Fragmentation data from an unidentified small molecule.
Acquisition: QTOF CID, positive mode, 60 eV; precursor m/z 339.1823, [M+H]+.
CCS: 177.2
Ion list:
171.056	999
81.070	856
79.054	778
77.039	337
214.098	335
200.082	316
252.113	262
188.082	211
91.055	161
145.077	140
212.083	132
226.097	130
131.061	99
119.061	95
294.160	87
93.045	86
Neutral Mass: 338.1743
Precursor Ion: C19H23N4O2+
Fragments: 214.098 C12H12N3O+, 171.056 C10H7N2O+, 81.070 C6H9+, 79.054 C6H7+, 77.039 C6H5+
Diagnostic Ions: 77.039 = phenyl
Formula: C19H22N4O2
Rdbe: 11
Groups: amide, aniline nitrogen, benzene ring, pyrrolidine, pyrimidine
Smiles: NC(=O)C1CC2CCCCC2N1c1nccc(Oc2ccccc2)n1
Name: 1-(4-phenoxypyrimidin-2-yl)-octahydro-1H-indole-2-carboxamide
